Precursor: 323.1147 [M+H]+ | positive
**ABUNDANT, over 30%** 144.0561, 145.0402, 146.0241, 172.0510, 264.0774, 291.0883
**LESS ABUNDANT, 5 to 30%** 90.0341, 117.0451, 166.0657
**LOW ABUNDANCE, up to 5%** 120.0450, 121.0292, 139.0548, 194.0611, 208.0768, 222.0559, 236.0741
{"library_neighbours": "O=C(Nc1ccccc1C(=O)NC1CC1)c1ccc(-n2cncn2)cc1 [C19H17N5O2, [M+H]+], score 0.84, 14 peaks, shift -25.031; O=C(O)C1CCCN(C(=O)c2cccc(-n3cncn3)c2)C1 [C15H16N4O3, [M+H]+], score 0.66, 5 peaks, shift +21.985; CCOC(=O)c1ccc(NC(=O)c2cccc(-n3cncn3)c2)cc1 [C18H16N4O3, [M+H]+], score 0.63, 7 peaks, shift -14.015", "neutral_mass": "322.1066", "formula": "C17H14N4O3", "precursor_ion": "C17H15N4O3+", "neutral_losses": "CH4O (methanol) to 291.0883", "smiles": "COC(=O)c1ccccc1NC(=O)c1cccc(-n2cncn2)c1", "instrument": "Bruker timsTOF Pro 2", "collision_energy": "40 eV", "ccs": "186.0"}
